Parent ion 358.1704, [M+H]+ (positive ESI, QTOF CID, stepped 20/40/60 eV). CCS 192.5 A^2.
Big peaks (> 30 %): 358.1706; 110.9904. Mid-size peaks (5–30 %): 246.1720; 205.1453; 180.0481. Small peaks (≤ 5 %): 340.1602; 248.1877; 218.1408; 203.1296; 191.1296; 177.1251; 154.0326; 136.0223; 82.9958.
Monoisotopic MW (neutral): 357.1623
Composition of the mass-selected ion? C18H24N5OS+
Peak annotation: 205.1453 C11H17N4+, 180.0481 C9H10NOS+, 110.9904 C5H3OS+
Deduce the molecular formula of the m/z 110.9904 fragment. C5H3OS+
Suggest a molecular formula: C18H23N5OS
Annotated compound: 4-(piperidin-1-yl)-6-[4-(thiophene-3-carbonyl)piperazin-1-yl]pyrimidine
Annotation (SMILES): O=C(c1ccsc1)N1CCN(c2cc(N3CCCCC3)ncn2)CC1
